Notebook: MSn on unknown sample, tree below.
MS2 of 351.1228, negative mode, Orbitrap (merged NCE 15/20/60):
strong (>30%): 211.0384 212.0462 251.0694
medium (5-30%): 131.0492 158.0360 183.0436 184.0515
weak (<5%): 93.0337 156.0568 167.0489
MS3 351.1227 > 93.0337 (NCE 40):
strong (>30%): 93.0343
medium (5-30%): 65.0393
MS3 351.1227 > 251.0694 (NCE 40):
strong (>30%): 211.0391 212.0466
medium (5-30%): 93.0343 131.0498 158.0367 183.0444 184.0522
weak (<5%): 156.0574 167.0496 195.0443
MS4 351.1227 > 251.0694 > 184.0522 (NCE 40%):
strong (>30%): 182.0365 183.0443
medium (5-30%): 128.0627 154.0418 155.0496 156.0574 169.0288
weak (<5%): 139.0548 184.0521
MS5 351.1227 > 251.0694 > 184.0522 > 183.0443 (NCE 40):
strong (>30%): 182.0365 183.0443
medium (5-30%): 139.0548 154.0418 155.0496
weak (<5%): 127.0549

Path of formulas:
C21H19O5- -(C15H14O4)-> C6H5O-
C21H19O5- -(C5H8O2)-> C16H11O3- -(C4H3O)-> C12H8O2- -(H)-> C12H7O2-
1. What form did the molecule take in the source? [M-H]-
2. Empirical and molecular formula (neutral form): C21H20O5
3. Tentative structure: C#CCOc1ccc(C(=O)c2ccc(OCCCCC(=O)O)cc2)cc1
